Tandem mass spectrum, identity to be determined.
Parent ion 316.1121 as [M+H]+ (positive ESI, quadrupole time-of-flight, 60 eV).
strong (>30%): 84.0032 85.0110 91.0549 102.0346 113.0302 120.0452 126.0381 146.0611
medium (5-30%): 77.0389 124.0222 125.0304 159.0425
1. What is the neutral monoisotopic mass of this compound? 315.1041
2. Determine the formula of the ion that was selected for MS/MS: C16H18N3O2S+
3. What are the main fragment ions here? 146.0611 C9H8NO+; 126.0381 C6H8NS+; 125.0304 C6H7NS+; 124.0222 C6H6NS+; 120.0452 C7H6NO+; 113.0302 C5H7NS+; 102.0346 C7H4N+; 91.0549 C7H7+
4. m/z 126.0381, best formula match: C6H8NS+
5. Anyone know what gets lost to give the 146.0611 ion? C7H10N2OS
6. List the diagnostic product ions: 77.0389 = phenyl
7. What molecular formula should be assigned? C16H17N3O2S
8. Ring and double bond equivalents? 10
9. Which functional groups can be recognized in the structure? amide; nitrile; benzene ring; thiazole
10. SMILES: Cc1nc(CCNC(=O)C(C)Oc2ccccc2C#N)cs1
